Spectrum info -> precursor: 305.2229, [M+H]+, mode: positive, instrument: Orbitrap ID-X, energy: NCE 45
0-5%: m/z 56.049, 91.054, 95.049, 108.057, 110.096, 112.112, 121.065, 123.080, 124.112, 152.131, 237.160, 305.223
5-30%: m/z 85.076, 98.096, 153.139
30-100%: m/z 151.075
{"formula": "C18H28N2O2", "groups": "methoxy; tertiary amine; benzene ring; piperazine", "smiles": "COc1cc(CN2CCN(C3CCCC3)CC2)cc(OC)c1"}
